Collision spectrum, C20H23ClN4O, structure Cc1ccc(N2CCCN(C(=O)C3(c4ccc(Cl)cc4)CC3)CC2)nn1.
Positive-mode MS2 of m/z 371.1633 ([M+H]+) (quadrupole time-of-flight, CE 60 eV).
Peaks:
| m/z | rel. int. | ion |
|---|---|---|
| 151.0320 | 30 | C9H8Cl+ |
| 149.0164 | 4 | C9H6Cl+ |
| 122.0721 | 3 | C6H8N3+ |
| 116.0627 | 100 | C9H8+ |
| 115.0551 | 86 | C9H7+ |
| 89.0390 | 2 | C7H5+ |
